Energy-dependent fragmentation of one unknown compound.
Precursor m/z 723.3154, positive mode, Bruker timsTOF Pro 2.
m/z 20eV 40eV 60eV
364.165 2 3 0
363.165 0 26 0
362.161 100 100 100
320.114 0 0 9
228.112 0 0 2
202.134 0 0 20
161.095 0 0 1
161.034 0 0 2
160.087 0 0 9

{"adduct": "[2M+H]+", "formula": "C20H19N5O2", "smiles": "CCCn1ccnc1-c1cccc(NC(=O)c2cc(-c3ccco3)[nH]n2)c1"}
